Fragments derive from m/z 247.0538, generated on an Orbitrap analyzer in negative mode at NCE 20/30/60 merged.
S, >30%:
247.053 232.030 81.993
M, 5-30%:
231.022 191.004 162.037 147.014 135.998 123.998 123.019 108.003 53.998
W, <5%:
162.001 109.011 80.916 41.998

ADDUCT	[M-H]-
PRECURSOR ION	C12H11N2O2S-
FRAGMENTS	232.030 C11H8N2O2S-; 123.019 C5H3N2O2-; 108.003 C6H4S-
NEUTRAL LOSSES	CH3 (a methyl radical) to 232.030
FORMULA	C12H12N2O2S
RDBE	8
SMILES	CSc1ccc(C(=O)c2[nH]c(=O)[nH]c2C)cc1
NAME	Enoximone
